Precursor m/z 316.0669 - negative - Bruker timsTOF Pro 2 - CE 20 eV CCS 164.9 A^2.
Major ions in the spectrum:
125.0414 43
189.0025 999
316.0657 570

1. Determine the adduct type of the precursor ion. [M-H]-
2. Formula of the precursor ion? C13H15FNO5S-
3. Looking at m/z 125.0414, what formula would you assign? C7H6FO-
4. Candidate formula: C13H16FNO5S
5. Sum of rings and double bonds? 6
6. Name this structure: 1-(4-fluoro-3-methoxybenzenesulfonyl)piperidine-2-carboxylic acid
7. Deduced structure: COc1cc(S(=O)(=O)N2CCCCC2C(=O)O)ccc1F
